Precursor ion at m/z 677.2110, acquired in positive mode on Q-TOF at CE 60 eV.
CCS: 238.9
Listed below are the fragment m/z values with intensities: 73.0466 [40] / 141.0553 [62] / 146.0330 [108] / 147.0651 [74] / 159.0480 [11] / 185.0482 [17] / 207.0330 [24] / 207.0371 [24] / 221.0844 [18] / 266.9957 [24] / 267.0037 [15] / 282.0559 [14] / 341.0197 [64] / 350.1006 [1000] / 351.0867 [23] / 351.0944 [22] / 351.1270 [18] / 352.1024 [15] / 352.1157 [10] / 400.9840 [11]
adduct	[2M+Na]+
formula	C18H17NO5
fragments	350.1006 C18H17NNaO5+
groups	carboxylic acid; amide; methoxy; benzene ring
name	1-[2-(2-methoxyphenoxy)acetyl]-2,3-dihydro-1H-indole-3-carboxylic acid
smiles	COc1ccccc1OCC(=O)N1CC(C(=O)O)c2ccccc21
